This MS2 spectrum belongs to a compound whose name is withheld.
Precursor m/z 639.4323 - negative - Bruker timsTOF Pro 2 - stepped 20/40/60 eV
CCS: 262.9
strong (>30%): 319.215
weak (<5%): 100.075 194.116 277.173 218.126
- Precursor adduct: [2M-H]-
- State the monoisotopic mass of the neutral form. 320.2212
- Ion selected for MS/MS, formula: C34H55N8O4-
- What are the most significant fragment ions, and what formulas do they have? 319.215 C17H27N4O2-
- Ion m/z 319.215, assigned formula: C17H27N4O2-
- Molecular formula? C17H28N4O2
- rdbe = 6
- Which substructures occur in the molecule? amide; piperidine; pyrazole
- Proposed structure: CC(C)n1nccc1NC(=O)C1CCN(C(=O)C(C)(C)C)CC1
